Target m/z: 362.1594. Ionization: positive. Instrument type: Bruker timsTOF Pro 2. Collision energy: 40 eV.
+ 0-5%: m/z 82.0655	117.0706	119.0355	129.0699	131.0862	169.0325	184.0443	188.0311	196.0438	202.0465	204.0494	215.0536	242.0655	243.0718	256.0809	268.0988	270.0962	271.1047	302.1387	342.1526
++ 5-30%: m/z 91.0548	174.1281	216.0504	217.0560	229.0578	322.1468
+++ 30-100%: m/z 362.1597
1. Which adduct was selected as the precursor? [M+H]+
2. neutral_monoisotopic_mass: 361.1514
3. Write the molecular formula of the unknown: C18H18F3N5
4. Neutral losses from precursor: FH (hydrogen fluoride) to 342.1526
5. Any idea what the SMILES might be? FC(F)(F)c1nc(N2CCC(Cc3ccccc3)CC2)c2nc[nH]c2n1
